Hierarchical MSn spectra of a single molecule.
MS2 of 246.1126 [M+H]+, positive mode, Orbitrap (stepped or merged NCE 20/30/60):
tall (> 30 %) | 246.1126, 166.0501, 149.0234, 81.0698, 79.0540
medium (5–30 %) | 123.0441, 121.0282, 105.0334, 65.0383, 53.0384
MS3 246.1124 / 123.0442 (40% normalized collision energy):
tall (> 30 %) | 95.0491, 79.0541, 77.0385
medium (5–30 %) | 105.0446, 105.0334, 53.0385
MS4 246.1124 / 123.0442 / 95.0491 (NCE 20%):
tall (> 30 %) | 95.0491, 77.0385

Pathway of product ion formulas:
C14H16NO3+, minus C7H9NO gives C7H7O2+, minus CO gives C6H7O+
Which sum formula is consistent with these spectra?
C14H15NO3
Write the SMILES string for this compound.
C1=CCC(NC(=O)c2cccc(C(=O)O)c2)CC1
